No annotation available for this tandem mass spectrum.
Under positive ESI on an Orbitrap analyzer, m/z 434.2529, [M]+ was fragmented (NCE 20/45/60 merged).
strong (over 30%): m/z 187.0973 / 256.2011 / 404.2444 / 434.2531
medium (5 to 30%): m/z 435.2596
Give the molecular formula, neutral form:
C22H34N4O5
Structure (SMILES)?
COC(=O)c1c(C)[nH]c(C(=O)N2CCC(CC(=O)NCCN3CCOCC3)CC2)c1C
